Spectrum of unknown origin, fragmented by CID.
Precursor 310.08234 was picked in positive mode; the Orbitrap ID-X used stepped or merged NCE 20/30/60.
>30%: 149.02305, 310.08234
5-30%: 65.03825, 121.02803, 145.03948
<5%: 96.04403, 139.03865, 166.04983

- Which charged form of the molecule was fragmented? [M+H]+
- What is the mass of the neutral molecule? 309.0750
- Ion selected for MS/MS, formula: C16H12N3O4+
- Top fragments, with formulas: 149.02305 C8H5O3+, 145.03948 C8H5N2O+, 121.02803 C7H5O2+
- Lost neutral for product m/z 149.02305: C8H7N3O
- So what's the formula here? C16H11N3O4
- Enter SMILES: O=C(Nc1cc(-c2ccccn2)no1)c1ccc2c(c1)OCO2
- Compound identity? N-[3-(PYRIDIN-2-YL)-1,2-OXAZOL-5-YL]-2H-1,3-BENZODIOXOLE-5-CARBOXAMIDE
